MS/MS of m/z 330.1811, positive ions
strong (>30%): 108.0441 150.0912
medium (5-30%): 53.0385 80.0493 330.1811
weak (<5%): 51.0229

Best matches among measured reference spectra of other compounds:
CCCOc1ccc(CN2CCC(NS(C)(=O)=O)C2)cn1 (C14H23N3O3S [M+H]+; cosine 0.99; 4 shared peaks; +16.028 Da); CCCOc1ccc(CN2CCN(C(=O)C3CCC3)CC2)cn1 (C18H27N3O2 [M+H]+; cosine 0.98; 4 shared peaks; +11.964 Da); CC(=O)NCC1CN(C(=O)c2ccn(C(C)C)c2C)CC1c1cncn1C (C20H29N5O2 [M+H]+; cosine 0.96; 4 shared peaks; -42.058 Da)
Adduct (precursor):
[M+H]+
Formula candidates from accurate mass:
C18H23N3O3 (-0.4 ppm), C9H25FN7O3P (-0.7 ppm), C10H27N5O5S (+1.6 ppm), C12H29Cl2N5O (-3.3 ppm), C15H24FN3O4 (-3.8 ppm); 17 CHNOPSFCl formulas within 5 ppm
Anyone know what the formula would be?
C18H23N3O3
Which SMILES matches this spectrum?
CCCOc1ccc(CN2CCC(NC(=O)c3ccoc3)C2)cn1
Name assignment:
N-{1-[(6-PROPOXYPYRIDIN-3-YL)METHYL]PYRROLIDIN-3-YL}FURAN-3-CARBOXAMIDE
MS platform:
Orbitrap ID-X, MSn scans merged into one pseudo-MS2
Energy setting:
NCE 20/30/40/60 merged
